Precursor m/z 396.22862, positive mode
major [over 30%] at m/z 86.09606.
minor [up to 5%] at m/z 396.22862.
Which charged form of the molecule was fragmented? [M+H]+. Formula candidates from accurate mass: C23H29N3O3 (+1.1 ppm), C20H33ClF3NO (+2.7 ppm), C18H30ClN7O (+3.3 ppm), C13H30FN9O2S (-3.5 ppm); 27 CHNOPSFCl formulas within 5 ppm. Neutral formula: C23H29N3O3. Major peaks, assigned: 86.09606 C5H12N+. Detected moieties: amide, tertiary amine, carbamate, benzene ring. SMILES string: CCOC(=O)Nc1ccc2c(c1)N(C(=O)CN(CC)CC)c1ccccc1CC2. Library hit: CINPA1. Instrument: Orbitrap ID-X. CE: NCE 30%.
